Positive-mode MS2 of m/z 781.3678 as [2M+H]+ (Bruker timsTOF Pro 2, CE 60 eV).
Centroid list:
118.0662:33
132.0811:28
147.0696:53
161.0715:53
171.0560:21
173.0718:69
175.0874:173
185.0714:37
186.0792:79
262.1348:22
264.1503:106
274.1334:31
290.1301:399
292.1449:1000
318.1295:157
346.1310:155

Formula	C21H22N6O2
Name	N-ethyl-6-[1-(3-methylphenyl)-1H-1,2,3-triazole-4-amido]-2,3-dihydro-1H-indole-1-carboxamide
Smiles	O=C(NCC)N1CCc2ccc(NC(=O)c3cn(-c4cccc(C)c4)nn3)cc21
